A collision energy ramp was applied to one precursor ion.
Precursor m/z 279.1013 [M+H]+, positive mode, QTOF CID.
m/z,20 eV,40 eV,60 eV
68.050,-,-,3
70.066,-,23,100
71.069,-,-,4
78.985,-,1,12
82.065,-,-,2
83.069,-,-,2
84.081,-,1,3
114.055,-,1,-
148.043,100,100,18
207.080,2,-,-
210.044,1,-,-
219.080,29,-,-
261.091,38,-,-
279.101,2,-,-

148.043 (C5H10NO2S+) rules the low-energy spectrum, and 70.066 (C4H8N+) rules the high-energy one.
Q: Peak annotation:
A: 261.091 C10H17N2O4S+; 219.080 C8H15N2O3S+; 148.043 C5H10NO2S+; 78.985 CH3O2S+; 70.066 C4H8N+
Q: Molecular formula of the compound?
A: C10H18N2O5S
Q: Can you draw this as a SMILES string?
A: CN(CCC(=O)O)C(=O)C1CCCN1S(C)(=O)=O
